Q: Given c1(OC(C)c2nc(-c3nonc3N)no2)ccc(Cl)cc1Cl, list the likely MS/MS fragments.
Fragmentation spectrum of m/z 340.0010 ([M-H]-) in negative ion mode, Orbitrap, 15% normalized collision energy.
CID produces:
{41.998, 4}, {109.015, 3}, {120.020, 2}, {136.015, 11}, {160.956, 100}, {178.036, 9}, {202.966, 4}, {229.977, 56}, {340.000, 3}
